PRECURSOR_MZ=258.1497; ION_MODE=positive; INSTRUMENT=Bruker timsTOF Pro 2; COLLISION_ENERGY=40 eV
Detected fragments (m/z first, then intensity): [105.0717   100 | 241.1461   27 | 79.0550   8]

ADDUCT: [M+H-H2O]+
NEUTRAL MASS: 275.1521
CANDIDATE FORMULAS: C9H21N7OS (+0.6 ppm), C16H21NO3 (+3.1 ppm), C14H23F2NS (+3.9 ppm), C11H22ClN5O (+6.2 ppm), C9H18FN7O2 (+8.7 ppm); 10 CHNOPSFCl formulas within 10 ppm
FORMULA: C16H21NO3
FRAGMENTS: 241.1461 C16H19NO+; 105.0717 C8H9+; 79.0550 C6H7+
SMILES: Cc1cccc(CNC(=O)C2CCCC(C(=O)O)C2)c1
